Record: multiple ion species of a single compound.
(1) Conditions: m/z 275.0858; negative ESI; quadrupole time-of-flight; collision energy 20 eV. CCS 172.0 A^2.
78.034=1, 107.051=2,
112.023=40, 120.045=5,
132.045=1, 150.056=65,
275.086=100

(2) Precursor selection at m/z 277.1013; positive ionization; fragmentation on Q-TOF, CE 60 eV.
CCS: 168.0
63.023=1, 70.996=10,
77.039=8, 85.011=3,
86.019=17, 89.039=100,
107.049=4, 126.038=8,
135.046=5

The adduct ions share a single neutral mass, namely 276.0931 from 275.0858 as [M-H]-, 276.0940 from 277.1013 as [M+H]+.
Neutral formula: C14H16N2O2S. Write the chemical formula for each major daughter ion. from the [M+H]+ precursor, 126.038 C6H8NS+; 107.049 C7H7O+; 89.039 C7H5+; 77.039 C6H5+. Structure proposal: Cc1nc(CNC(=O)c2cccc(CO)c2)sc1C.
